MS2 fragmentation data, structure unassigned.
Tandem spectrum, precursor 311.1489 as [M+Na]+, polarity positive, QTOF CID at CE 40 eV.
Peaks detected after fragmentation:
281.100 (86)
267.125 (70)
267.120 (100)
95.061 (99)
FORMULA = C15H20N4O2
SMILES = Cn1cc(-c2c[nH]cc2C(=O)NC2CCCCC2O)cn1
